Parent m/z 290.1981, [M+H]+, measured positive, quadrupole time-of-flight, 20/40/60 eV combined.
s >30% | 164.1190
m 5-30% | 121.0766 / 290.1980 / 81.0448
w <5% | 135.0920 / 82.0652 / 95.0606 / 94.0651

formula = C15H23N5O
groups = tertiary amine; piperidine; pyrazole
name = 1-[(5-tert-butyl-1,3,4-oxadiazol-2-yl)methyl]-3-(1H-pyrazol-5-yl)piperidine
smiles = CC(C)(C)c1nnc(CN2CCCC(c3ccn[nH]3)C2)o1
